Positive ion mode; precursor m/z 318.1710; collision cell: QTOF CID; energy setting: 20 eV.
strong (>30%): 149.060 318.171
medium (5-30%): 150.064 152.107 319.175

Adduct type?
[M+H]+
Possible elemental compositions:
C11H23N7O2S (+1.0 ppm), C18H23NO4 (+3.2 ppm), C16H20FN5O (-4.6 ppm), C8H25Cl2N9 (+8.6 ppm), C14H25FN3O2P (-9.8 ppm); 26 CHNOPSFCl formulas within 10 ppm
Molecular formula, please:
C18H23NO4
Substructure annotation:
carboxylic acid; amide; methoxy; benzene ring; piperidine
Molecular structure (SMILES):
COc1cc(C(=O)N2CCC(C(=O)O)C3CCCC32)ccc1C
